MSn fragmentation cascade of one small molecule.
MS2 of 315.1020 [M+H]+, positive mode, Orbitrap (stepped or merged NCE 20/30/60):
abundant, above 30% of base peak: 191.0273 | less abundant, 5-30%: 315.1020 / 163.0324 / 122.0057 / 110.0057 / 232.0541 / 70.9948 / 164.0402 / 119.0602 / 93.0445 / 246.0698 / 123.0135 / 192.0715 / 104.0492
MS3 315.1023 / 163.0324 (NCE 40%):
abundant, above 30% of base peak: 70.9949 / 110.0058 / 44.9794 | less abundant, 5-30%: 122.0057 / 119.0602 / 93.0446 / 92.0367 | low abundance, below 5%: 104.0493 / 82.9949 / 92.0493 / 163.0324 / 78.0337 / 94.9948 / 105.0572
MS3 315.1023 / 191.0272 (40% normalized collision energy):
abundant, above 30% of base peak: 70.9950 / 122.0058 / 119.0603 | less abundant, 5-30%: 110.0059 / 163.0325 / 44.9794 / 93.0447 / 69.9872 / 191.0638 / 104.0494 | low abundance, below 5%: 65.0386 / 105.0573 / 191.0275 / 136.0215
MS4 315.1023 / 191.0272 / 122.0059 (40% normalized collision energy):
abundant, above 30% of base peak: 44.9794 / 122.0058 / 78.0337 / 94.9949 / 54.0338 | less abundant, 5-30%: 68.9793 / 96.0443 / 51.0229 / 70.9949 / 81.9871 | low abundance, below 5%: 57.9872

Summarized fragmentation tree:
C14H15N6OS+, minus C6H8N4O gives C8H7N2S+
C14H15N6OS+, minus C5H8N4 gives C9H7N2OS+
Which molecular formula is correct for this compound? C14H14N6OS. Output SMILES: O=C(c1sc(-n2cccc2)nc1C)N1CC(n2ccnn2)C1.
